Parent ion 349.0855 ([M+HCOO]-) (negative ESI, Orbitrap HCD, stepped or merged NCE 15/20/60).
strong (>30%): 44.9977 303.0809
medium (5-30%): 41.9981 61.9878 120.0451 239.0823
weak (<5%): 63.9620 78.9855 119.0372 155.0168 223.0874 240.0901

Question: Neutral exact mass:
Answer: 304.0882
Question: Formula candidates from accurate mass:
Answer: C17H17ClO3 (+2.2 ppm), C15H16N2O3S (-2.8 ppm), C15H19ClF2S (+2.9 ppm), C13H10F2N6O (-3.7 ppm), C23H12O (-5.0 ppm); 29 CHNOPSFCl formulas within 5 ppm
Question: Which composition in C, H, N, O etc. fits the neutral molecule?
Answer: C15H16N2O3S
Question: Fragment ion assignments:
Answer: 303.0809 C15H15N2O3S-, 223.0874 C14H11N2O-, 120.0451 C7H6NO-, 41.9981 CNO-
Question: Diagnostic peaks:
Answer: 41.9981 = cyanate
Question: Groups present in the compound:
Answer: amide; sulfone; aniline nitrogen; benzene ring
Question: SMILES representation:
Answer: CS(=O)(=O)c1ccc(NCc2ccc(C(N)=O)cc2)cc1
